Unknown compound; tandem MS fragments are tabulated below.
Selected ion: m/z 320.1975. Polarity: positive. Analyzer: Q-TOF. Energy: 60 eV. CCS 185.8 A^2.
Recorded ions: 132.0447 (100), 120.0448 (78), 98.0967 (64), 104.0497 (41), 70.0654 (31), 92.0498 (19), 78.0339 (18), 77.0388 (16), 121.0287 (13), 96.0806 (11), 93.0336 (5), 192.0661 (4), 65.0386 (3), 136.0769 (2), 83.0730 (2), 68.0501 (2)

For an [M+H]+ ion, the uncharged species has mass 320.1975 - 1.0073 = 319.1902 Da.
16 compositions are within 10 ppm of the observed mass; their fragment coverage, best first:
C17H25N3O3 +2.0 ppm, 100%
C15H22FN7 -5.8 ppm, 95%
C17H25F4N -6.5 ppm, 65%
C10H25N9OS -0.2 ppm, 47%
m/z 136.0769: C8H10NO+ (C17H25N3O3); unassigned (C15H22FN7).
Result: C17H25N3O3 explains the most MS/MS signal at +2.0 ppm, RDBE 7.
Major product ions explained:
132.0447 C8H6NO+, loss of C9H20N2O2
120.0448 C7H6NO+, loss of C10H20N2O2
104.0497 C7H6N+, loss of C10H20N2O3
98.0967 C6H12N+, loss of C11H14N2O3
96.0806 C6H10N+, loss of C11H16N2O3
92.0498 C6H6N+, loss of C11H20N2O3
78.0339 C5H4N+, loss of C12H22N2O3
77.0388 C6H5+, loss of C11H21N3O3; phenyl
70.0654 C4H8N+, loss of C13H18N2O3
Fragment-to-structure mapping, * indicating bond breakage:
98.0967 *C1CCCN(C)C1
96.0806 *C1CCCN(C)C1
92.0498 *Nc1ccc(*)cc1
77.0388 *c1ccc(*)cc1
The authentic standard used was 4-(2-methoxyacetamido)-N-methyl-N-(1-methylpiperidin-3-yl)benzamide, C17H25N3O3, SMILES O(C)CC(=O)Nc1ccc(C(=O)N(C)C2CCCN(C)C2)cc1.
